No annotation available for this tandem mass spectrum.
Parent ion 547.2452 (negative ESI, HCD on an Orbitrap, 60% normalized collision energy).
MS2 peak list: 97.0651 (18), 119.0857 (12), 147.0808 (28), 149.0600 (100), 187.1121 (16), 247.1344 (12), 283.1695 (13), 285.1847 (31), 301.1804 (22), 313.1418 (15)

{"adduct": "[M+Cl]-", "formula": "C30H40O7", "smiles": "CC(=CC(=O)CC(C)C(=O)O)C1CC(=O)C2(C)C3=C(C(=O)CC12C)C1(C)CCC(=O)C(C)(C)C1CC3O", "name": "Ganoderenic Acid D"}
